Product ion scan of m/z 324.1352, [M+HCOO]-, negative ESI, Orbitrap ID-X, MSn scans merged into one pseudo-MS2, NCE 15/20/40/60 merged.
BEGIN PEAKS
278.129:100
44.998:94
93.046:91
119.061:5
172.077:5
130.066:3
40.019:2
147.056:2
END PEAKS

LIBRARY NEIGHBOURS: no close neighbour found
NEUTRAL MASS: 279.1372
FORMULA: C17H17N3O
FRAGMENTS: 278.129 C17H16N3O-, 119.061 C7H7N2-, 93.046 C5H5N2-
CLASS: Organoheterocyclic compounds > Indoles and derivatives > N-alkylindoles
SMILES: c1ccc2c(C(=O)C3CCc4nc[nH]c4C3)cn(C)c2c1
NAME: Ramosetron
